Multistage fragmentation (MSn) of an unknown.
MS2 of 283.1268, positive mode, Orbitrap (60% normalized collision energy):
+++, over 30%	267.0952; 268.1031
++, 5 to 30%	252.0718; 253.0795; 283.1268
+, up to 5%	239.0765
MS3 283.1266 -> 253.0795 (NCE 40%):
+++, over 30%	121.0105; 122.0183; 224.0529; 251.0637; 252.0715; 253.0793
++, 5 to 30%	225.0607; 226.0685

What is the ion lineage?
C17H19N2S+ -(C2H6)-> C15H13N2S+
Which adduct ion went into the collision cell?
[M]+
Identify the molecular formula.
C17H19N2S+
Tentative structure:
Cc1ccc2c(c1)sc(-c1ccc(N(C)C)cc1)[n+]2C
State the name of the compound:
4-(3,6-dimethyl-2,3-dihydro-1,3-benzothiazol-2-ylidene)-N,N-dimethylcyclohexa-2,5-dien-1-iminium
